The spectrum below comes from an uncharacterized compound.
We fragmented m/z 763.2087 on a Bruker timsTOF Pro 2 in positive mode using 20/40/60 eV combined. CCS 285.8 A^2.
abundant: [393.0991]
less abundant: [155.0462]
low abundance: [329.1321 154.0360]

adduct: [2M+Na]+
formula: C18H18N4O3S
groups: amide; aniline nitrogen; sulfonamide; benzene ring; pyrazole
smiles: CC(=O)N1c2ccc(S(=O)(=O)Nc3cccc4cn[nH]c34)cc2CC1C
